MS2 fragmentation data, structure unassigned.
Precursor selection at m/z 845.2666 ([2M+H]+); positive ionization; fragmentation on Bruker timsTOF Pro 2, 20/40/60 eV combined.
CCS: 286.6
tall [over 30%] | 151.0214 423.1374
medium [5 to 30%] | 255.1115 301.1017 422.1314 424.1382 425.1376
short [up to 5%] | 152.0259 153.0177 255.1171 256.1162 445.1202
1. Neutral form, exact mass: 422.1300
2. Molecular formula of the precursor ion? C46H45N4O8S2+
3. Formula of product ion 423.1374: C23H23N2O4S+
4. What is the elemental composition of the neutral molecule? C23H22N2O4S
5. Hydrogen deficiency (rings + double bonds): 14
6. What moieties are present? amide; methoxy; benzene ring; thiophene
7. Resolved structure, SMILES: COc1cc(NC(=O)c2cc3c(s2)CCC3)c(OC)cc1NC(=O)c1ccccc1
